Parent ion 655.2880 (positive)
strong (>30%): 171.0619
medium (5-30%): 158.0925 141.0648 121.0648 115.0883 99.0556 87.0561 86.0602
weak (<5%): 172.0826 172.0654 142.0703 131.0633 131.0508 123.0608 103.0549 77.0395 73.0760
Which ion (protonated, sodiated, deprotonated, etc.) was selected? [2M+H]+
Give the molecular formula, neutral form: C15H19F2N3O3
Proposed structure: C1CN(C(=O)NC(C)c2ccc(OC(F)F)cc2)CCC(=O)N1
Putative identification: N-{1-[4-(difluoromethoxy)phenyl]ethyl}-5-oxo-1,4-diazepane-1-carboxamide
Instrument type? Bruker timsTOF Pro 2
Collision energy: 60 eV
CCS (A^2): 229.7
